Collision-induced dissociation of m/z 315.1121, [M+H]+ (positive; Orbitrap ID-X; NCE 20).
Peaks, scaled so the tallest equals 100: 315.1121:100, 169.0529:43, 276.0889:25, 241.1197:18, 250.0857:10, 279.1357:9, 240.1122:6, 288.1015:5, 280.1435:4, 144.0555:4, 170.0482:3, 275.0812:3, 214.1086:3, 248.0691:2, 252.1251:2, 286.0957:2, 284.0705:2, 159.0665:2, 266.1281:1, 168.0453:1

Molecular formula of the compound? C15H15ClN6
Which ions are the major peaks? 276.0889 C12H13ClN6+; 250.0857 C11H13ClN5+; 241.1197 C12H13N6+
Loss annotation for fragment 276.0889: C3H3
Compound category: Amines
Which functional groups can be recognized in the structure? nitrile; pyrazole; aryl chloride; alkyne
Resolved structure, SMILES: C#CCN(C)c1c(C#N)cnn1-c1nn2c(c1Cl)CCCC2
Identity: Pyraclonil
